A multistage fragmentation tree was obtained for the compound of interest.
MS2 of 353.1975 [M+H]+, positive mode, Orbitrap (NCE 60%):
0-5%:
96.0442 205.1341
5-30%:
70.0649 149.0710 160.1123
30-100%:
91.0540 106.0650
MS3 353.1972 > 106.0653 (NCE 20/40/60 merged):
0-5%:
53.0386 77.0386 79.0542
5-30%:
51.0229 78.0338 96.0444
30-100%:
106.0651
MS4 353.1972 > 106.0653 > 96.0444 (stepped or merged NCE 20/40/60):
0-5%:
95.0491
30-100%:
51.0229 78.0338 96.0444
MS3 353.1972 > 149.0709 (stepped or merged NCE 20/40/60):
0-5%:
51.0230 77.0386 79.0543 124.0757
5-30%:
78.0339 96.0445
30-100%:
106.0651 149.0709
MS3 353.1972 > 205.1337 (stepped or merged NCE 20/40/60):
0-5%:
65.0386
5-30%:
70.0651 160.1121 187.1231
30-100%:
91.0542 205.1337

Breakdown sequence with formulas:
C20H25N4O2+ -(C13H17N3O2)-> C7H8N+
C20H25N4O2+ -(C12H16N2O)-> C8H9N2O+
C20H25N4O2+ -(C8H8N2O)-> C12H17N2O+
FORMULA: C20H24N4O2
SMILES: CC(NC(=O)NC1CCCN(Cc2ccccc2)C1=O)c1ccccn1
